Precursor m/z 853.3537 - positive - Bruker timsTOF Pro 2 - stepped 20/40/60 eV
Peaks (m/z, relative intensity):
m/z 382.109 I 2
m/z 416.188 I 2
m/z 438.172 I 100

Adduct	[2M+Na]+
Neutral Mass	415.1820
Formula	C21H23F2N5O2
